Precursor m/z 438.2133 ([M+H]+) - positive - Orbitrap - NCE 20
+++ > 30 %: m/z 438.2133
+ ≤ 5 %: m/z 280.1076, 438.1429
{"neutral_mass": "437.2063", "formula": "C23H27N5O4", "precursor_ion": "C23H28N5O4+", "fragments": "280.1076 C16H14N3O2+", "smiles": "CCOC(=O)N1CCN(C(=O)C2CCN(c3ncnc4c3oc3ccccc34)CC2)CC1"}
